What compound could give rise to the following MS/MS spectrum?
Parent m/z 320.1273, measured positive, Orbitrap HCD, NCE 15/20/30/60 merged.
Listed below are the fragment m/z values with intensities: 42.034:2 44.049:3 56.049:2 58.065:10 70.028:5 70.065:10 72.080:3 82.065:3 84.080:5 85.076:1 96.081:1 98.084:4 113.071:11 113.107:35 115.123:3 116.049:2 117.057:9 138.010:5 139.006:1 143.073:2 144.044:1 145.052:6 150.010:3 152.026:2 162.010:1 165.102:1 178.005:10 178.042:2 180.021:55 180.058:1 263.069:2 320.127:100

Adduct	[M+H]+
Formula	C15H18ClN5O
Smiles	CN1CCCN(C(=O)c2cn(-c3cccc(Cl)c3)nn2)CC1
